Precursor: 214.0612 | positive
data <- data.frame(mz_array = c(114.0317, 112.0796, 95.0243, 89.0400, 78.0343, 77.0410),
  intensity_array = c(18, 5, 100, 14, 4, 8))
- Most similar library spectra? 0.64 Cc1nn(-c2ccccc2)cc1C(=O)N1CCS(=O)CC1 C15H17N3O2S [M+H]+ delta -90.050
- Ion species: [M+H-CH3OH]+
- Mass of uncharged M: 245.0800
- Molecular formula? C12H11N3O3
- Assign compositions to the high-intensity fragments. 95.0243 C4H3N2O+; 89.0400 C7H5+
- Compute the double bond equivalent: 9
- Structure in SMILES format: COC(=O)c1cccc(NC(=O)c2cc[nH]n2)c1
- Instrument: Bruker timsTOF Pro 2
- CE: 60 eV
- CCS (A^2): 143.3
